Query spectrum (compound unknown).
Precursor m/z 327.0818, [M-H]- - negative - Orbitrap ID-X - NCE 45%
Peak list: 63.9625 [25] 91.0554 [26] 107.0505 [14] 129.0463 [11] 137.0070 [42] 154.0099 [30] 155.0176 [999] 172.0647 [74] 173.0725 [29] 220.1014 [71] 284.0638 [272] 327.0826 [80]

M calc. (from [M-H]-): 327.0818 + 1.0073 = 328.0891 Da
38 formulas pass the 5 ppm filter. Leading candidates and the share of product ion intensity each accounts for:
C10H22ClN4O2PS +0.4 ppm, 97%
C9H18ClFN6O2S +1.9 ppm, 99%
C8H18FN6O3PS +2.4 ppm, 99%
C17H16N2O3S +2.8 ppm, 100%
Note: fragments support C17H16N2O3S best. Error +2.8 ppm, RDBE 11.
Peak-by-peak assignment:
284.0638 C15H12N2O2S-, loss of C2H3O
172.0647 C10H8N2O-, loss of C7H7O2S
155.0176 C7H7O2S-, loss of C10H8N2O
154.0099 C7H6O2S-, loss of C10H9N2O
137.0070 C7H5OS-, loss of C10H10N2O2
Substructure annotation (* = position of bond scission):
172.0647 *Nc1ccc(-c2cnc(C)o2)cc1
155.0176 *S(=O)(=O)c1ccccc1C
154.0099 *S(=O)(=O)c1ccccc1C
All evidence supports C17H16N2O3S with the connectivity Cc1ncc(-c2ccc(NS(=O)(=O)c3ccccc3C)cc2)o1.
